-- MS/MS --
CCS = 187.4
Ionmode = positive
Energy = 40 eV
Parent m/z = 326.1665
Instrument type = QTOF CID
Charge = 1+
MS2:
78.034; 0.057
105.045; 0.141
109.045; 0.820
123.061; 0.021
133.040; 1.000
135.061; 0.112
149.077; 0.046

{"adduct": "[M+H]+", "formula": "C19H20FN3O", "groups": "amide; nitrile; benzene ring; piperidine; aryl fluoride", "smiles": "Cn1cc(C#N)cc1C(=O)N1CCC(Cc2ccc(F)cc2)CC1"}
